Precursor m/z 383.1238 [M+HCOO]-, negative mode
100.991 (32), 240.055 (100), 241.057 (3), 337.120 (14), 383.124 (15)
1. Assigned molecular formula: C14H19ClN6O2
2. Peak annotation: 337.120 C14H18ClN6O2-; 240.055 C10H11ClN3O2-; 100.991 C3H2ClN2-
3. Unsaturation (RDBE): 8
4. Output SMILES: Cn1cnnc1CC1(O)CCCN(C(=O)Cn2cc(Cl)cn2)C1
5. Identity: 2-(4-chloro-1H-pyrazol-1-yl)-1-{3-hydroxy-3-[(4-methyl-4H-1,2,4-triazol-3-yl)methyl]piperidin-1-yl}ethan-1-one
6. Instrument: Bruker timsTOF Pro 2
7. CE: stepped 20/40/60 eV
8. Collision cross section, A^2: 185.6
